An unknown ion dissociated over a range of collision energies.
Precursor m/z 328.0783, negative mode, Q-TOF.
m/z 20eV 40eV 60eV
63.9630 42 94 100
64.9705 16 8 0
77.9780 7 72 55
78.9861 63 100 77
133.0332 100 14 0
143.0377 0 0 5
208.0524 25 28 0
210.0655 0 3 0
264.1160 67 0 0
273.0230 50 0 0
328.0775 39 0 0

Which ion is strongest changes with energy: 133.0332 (C5H9O2S-) at the low end, 63.9630 (O2S-) at the high end.
1. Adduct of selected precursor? [M-H]-
2. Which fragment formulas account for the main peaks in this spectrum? 273.0230 C11H12ClNO3S-, 208.0524 C11H11ClNO-, 133.0332 C5H9O2S-, 78.9861 CH3O2S-, 77.9780 CH2O2S-, 64.9705 HO2S-, 63.9630 O2S-
3. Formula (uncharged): C15H20ClNO3S
4. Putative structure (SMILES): CC=CCS(=O)(=O)CC(=O)NC(CC)c1ccc(Cl)cc1
